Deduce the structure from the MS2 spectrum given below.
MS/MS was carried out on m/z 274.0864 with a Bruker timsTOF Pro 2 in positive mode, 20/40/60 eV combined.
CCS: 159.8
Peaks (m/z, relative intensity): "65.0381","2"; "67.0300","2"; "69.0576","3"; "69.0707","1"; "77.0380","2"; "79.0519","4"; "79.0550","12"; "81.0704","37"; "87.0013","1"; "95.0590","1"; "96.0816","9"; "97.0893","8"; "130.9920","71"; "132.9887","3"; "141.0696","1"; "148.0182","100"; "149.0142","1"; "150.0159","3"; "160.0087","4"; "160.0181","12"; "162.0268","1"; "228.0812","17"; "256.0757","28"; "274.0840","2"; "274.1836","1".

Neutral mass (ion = [M+H]+): 274.0864 - 1.0073 = 273.0791 Da.
36 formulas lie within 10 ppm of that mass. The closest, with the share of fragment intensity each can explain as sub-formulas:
C9H13FN5O2P +0.1 ppm, 98%
C10H12F5NO2 +1.1 ppm, 93%
C10H15N3O4S +2.9 ppm, 99%
C8H12FN7OS -6.2 ppm, 95%
Fragments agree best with C10H15N3O4S, which has 5 rings plus double bonds and a +2.9 ppm error.
Can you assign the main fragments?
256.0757 C10H14N3O3S+, loss of water (H2O)
228.0812 C9H14N3O2S+, loss of formic acid (or H2O + CO) (CH2O2)
160.0181 C4H6N3O2S+, loss of C6H10O2
148.0182 C3H6N3O2S+, loss of C7H10O2
130.9920 C3H3N2O2S+, loss of C7H13NO2
97.0893 C6H11N+, loss of C4H5N2O4S
96.0816 C6H10N+, loss of C4H6N2O4S
81.0704 C6H9+, loss of C4H7N3O4S
79.0550 C6H7+, loss of C4H9N3O4S
For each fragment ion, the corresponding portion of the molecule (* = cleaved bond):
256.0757 *C(=O)C1(CNS(=O)(=O)c2c[nH]cn2)CCCC1
228.0812 *C1(CNS(=O)(=O)c2c[nH]cn2)CCCC1
160.0181 *CNS(=O)(=O)c1c[nH]cn1
148.0182 *NS(=O)(=O)c1c[nH]cn1
Assigned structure O=C(O)C1(CNS(=O)(=O)c2c[nH]cn2)CCCC1; molecular formula C10H15N3O4S.
